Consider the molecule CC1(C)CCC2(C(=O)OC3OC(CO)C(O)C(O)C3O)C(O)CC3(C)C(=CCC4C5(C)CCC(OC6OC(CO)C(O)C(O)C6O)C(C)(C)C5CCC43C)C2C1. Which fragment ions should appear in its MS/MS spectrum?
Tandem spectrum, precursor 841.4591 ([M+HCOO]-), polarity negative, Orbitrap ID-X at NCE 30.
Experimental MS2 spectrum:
633.4000, 100 "C36H57O9-"; 161.0446, 21; 101.0236, 20
